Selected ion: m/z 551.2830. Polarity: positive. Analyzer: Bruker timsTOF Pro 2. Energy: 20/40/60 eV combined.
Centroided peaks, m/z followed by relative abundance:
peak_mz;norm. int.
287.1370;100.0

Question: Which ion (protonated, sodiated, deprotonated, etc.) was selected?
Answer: [2M+Na]+
Question: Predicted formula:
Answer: C14H20N2O3
